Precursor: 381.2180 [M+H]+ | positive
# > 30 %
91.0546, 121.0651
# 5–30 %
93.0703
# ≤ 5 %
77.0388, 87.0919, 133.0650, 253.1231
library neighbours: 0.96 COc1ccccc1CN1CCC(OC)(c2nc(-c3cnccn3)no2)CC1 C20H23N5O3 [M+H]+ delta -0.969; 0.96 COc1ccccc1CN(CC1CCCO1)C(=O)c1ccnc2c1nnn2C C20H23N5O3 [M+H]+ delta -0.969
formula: C23H28N2O3
precursor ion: C23H29N2O3+
fragments: 121.0651 C8H9O+, 93.0703 C7H9+, 91.0546 C7H7+
smiles: COc1ccccc1CN1CCN(C(=O)CC2CCOc3ccccc32)CC1
name: 2-(3,4-dihydro-2H-1-benzopyran-4-yl)-1-{4-[(2-methoxyphenyl)methyl]piperazin-1-yl}ethan-1-one
instrument: Bruker timsTOF Pro 2
collision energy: 40 eV
ccs: 188.7
